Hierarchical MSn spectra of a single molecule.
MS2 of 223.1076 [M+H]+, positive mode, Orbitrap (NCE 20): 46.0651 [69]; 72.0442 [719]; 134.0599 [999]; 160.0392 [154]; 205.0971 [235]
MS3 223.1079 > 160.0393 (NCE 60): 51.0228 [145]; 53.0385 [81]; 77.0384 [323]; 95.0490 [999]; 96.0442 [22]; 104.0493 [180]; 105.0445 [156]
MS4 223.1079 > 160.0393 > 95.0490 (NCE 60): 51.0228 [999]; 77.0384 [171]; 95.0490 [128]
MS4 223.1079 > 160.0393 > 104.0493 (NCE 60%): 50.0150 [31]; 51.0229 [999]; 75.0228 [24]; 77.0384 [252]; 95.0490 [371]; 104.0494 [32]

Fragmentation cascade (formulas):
C11H15N2O3+ -(C2H9NO)-> C9H6NO2+ -(C2O2)-> C7H6N+
Formula	C11H14N2O3
Smiles	O=C(O)c1cc(C)ccc1NC(=O)N(C)C
